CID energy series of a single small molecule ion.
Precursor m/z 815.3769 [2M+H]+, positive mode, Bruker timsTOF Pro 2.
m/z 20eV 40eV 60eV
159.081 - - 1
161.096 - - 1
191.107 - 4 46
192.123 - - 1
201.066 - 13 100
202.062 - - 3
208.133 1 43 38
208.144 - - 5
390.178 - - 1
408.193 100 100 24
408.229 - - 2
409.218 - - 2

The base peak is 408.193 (C23H26N3O4+) when the collision energy is low and 201.066 (C11H9N2O2+) when it is high.
Q: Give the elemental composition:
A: C23H25N3O4
Q: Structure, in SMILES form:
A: COc1ccc(C2CCCN2C(=O)CCc2nc(=O)c3ccccc3[nH]2)cc1OC
